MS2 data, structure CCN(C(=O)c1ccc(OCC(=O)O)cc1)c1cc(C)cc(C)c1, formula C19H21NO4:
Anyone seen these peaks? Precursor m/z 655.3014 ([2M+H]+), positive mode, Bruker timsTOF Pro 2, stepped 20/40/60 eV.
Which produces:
ProductMz	RA [%]
328.155	100
224.086	8
206.080	11
148.077	6
121.029	7
